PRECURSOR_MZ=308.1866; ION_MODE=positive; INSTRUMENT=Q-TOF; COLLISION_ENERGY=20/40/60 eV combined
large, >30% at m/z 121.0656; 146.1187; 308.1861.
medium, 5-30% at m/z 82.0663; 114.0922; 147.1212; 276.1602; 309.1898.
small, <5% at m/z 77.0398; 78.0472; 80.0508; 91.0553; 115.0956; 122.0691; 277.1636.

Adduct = [M+H]+
Neutral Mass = 307.1784
Formula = C17H25NO4
Rdbe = 6
Groups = amide; methoxy; benzene ring; pyrrolidine
Smiles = COCC1CC(OC)CN1C(=O)CCc1ccc(OC)cc1
